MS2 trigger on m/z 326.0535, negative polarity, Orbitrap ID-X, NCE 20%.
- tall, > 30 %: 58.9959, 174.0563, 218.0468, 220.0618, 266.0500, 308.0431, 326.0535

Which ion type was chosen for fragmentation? [M-H]-. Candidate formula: C14H17NO4S2. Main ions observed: 266.0500 C12H12NO4S-; 174.0563 C10H8NO2-; 58.9959 C2H3S-. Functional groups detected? amide; alcohol; thioether; benzene ring. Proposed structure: O=C(NCC1(O)CSCCSC1)c1ccc2c(c1)OCO2.
